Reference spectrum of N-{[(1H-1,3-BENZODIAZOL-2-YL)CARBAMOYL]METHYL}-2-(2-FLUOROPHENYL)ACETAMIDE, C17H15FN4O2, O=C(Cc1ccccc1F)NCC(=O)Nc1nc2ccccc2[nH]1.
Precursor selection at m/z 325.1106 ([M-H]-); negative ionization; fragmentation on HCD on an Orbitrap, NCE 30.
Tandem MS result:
132.056 16
189.077 100
192.046 5
